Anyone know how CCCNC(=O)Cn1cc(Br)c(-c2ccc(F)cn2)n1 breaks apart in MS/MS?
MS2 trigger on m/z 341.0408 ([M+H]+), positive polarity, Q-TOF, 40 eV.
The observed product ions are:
{96.0249, 5} "C5H3FN+"|{131.9449, 4}|{147.0353, 5} "C8H4FN2+"|{148.0433, 18}|{174.0464, 7} "C9H5FN3+"|{175.0542, 28}|{199.9510, 6}|{226.9616, 9}|{241.9733, 6} "C8H6BrFN3+"|{253.9727, 100} "C9H6BrFN3+"|{280.9837, 7} "C10H7BrFN4+"
